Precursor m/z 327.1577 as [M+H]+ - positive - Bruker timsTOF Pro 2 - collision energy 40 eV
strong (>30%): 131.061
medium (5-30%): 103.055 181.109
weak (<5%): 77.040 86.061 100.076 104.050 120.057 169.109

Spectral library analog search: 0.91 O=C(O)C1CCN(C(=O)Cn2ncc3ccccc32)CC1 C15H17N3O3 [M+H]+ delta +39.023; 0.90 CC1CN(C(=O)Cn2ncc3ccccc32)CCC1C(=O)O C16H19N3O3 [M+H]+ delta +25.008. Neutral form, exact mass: 326.1491. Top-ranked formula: C16H18N6O2. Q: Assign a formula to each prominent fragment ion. 181.109 C8H13N4O+; 131.061 C8H7N2+; 120.057 C6H6N3+. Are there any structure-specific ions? 77.040 = phenyl. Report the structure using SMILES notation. n1(CC(=O)N2CC(OC)CC2c2ncn[nH]2)ncc2ccccc21.
